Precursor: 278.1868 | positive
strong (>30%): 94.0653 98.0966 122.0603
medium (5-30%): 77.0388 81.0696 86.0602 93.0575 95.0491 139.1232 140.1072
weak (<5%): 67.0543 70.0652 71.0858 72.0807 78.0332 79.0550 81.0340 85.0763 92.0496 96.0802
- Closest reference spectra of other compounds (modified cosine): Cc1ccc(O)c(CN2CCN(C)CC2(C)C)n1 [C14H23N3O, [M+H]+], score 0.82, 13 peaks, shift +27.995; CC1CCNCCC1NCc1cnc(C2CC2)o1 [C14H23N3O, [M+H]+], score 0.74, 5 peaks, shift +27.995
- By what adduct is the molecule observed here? [M+H]+
- Neutral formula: C15H23N3O2
- Which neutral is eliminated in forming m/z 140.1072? C7H10N2O
- SMILES: CC(=O)N1CCN(Cc2nc(C)ccc2O)C(C)(C)C1
- Instrument: Bruker timsTOF Pro 2
- Energy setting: 60 eV
- CCS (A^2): 165.8
